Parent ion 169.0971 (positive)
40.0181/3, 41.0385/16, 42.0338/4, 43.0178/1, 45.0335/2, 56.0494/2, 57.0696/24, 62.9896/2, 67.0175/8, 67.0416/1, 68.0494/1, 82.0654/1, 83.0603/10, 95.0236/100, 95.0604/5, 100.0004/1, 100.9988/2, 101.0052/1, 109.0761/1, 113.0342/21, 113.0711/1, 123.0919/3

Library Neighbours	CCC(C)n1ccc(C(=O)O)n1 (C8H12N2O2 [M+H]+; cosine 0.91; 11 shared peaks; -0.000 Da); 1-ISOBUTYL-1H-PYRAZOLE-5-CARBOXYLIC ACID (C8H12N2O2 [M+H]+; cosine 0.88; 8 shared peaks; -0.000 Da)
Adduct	[M+H]+
Formula	C8H12N2O2
Precursor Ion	C8H13N2O2+
Neutral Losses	C4H8 (butene) to 113.0342
Diagnostic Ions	57.0696 = butyl cation
Rdbe	4
Groups	carboxylic acid, pyrazole
Smiles	CC(C)Cn1ccc(C(=O)O)n1
Name	1-ISOBUTYL-1H-PYRAZOLE-3-CARBOXYLIC ACID
Instrument	Orbitrap ID-X
Collision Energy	60% (normalized)
